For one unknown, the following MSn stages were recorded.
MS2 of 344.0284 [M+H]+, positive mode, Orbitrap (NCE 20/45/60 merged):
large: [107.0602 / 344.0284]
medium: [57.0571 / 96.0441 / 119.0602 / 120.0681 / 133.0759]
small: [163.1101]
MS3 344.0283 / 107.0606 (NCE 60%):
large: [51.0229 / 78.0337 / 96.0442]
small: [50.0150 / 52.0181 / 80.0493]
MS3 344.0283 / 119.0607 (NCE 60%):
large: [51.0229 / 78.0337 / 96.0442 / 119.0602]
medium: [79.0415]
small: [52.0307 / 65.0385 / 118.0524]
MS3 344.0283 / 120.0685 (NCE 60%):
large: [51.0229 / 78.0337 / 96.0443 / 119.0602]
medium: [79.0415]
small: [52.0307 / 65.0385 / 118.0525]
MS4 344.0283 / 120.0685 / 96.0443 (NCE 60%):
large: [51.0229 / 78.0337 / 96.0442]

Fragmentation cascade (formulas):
C13H15ClN3O2S2+, minus C7H8ClNO2S2 gives C6H7N2+
C13H15ClN3O2S2+, minus C6H8ClNO2S2 gives C7H7N2+
C13H15ClN3O2S2+, minus C6H7ClNO2S2 gives C7H8N2+
{"formula": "C13H14ClN3O2S2", "smiles": "CN(C1CN(c2ccccn2)C1)S(=O)(=O)c1ccc(Cl)s1"}
